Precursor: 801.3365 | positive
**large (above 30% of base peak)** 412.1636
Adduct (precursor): [2M+Na]+
Exact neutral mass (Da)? 389.1739
Neutral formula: C23H23N3O3
What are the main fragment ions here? 412.1636 C23H23N3NaO3+
Which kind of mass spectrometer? Bruker timsTOF Pro 2
Which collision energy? 60 eV
CCS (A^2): 275.5
